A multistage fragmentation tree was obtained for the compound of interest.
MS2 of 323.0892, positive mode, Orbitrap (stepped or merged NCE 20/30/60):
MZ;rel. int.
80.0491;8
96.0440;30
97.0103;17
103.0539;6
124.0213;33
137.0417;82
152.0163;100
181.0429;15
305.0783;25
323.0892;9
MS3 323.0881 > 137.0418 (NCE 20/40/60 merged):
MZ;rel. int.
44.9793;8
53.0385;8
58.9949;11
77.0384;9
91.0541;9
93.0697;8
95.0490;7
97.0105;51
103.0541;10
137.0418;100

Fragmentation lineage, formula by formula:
C15H19N2O2S2+ -(C7H10N2O2S)-> C8H9S+
Ion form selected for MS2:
[M+H]+
Molecular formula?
C15H18N2O2S2
Putative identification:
N-{2-hydroxy-2-[(thiophen-3-yl)methyl]propyl}-2-(methylsulfanyl)pyridine-3-carboxamide
Which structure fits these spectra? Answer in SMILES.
CSc1ncccc1C(=O)NCC(C)(O)Cc1ccsc1
